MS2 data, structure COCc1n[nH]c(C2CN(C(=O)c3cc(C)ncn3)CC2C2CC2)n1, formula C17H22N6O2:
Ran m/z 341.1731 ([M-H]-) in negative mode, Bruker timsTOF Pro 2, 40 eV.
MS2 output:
DOMINANT (above 30% of base peak) at m/z 192.1140, 219.1255, 341.1732.
INTERMEDIATE (5-30%) at m/z 134.0713, 148.0500, 160.0895, 162.1024, 189.1134.
